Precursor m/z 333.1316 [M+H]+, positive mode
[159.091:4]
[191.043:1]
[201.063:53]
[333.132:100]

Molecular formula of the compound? C17H15F3N4. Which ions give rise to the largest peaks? 201.063 C9H8F3N2+; 159.091 C10H11N2+. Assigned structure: Cc1nc2ccccc2n1C1CN(c2cc(C(F)(F)F)ccn2)C1. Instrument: Orbitrap ID-X. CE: NCE 20%.
